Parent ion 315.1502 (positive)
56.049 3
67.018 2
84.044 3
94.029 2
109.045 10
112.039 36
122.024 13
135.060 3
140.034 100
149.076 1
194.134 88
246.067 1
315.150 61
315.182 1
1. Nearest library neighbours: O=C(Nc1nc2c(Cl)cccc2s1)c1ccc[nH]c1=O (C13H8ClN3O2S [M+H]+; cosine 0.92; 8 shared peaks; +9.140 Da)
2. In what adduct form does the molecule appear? [M+H]+
3. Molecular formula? C18H19FN2O2
4. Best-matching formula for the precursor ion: C18H20FN2O2+
5. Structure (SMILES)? O=C(c1ccc[nH]c1=O)N1CCC(Cc2ccc(F)cc2)CC1
6. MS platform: Orbitrap ID-X
7. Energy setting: stepped or merged NCE 20/30/60
